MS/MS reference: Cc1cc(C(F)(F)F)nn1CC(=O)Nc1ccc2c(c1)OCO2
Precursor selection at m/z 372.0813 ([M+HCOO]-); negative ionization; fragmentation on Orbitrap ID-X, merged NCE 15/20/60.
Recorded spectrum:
strong (>30%): 143.0418 326.0757
medium (5-30%): 61.9877 68.9951 123.0357 134.0240 149.0323 163.0480 189.0272
weak (<5%): 119.0243 132.0083 304.0473
